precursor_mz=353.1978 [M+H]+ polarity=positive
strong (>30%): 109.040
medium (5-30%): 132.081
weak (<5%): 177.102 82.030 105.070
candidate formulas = C20H24N4O2 (+1.7 ppm), C15H25ClN8 (+4.1 ppm), C14H26F2N4O4 (-4.8 ppm), C18H23F3N4 (+8.6 ppm), C16H20N10 (+9.3 ppm); 42 CHNOPSFCl formulas within 10 ppm
formula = C20H24N4O2
precursor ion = C20H25N4O2+
fragments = 132.081 C9H10N+; 109.040 C5H5N2O+
groups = amide, benzene ring, pyrazole
smiles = Cc1c(C(=O)N2CCc3ccccc3C2C(N)=O)cnn1C1CCCC1
instrument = Bruker timsTOF Pro 2
collision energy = 60 eV
ccs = 273.8
